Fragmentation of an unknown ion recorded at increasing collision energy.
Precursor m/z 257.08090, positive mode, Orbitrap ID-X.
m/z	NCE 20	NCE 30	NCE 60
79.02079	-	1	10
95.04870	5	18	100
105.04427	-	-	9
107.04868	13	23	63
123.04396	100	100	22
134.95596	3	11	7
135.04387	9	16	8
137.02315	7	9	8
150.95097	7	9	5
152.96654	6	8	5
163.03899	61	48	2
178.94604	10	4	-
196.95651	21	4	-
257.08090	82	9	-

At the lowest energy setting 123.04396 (C7H7O2+) is the base peak; at the highest, 95.04870 (C6H7O+) is.
adduct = [M+H]+
fragments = 163.03899 C9H7O3+; 135.04387 C8H7O2+; 123.04396 C7H7O2+; 107.04868 C7H7O+; 95.04870 C6H7O+
formula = C15H12O4
class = Phenylpropanoids and polyketides > Isoflavonoids > Isoflavans
np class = Shikimates and Phenylpropanoids / Isoflavonoids
smiles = O=C1c2ccc(O)cc2OCC1c1ccc(O)cc1
name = s-dihydrodaidzein
main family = Fabaceae
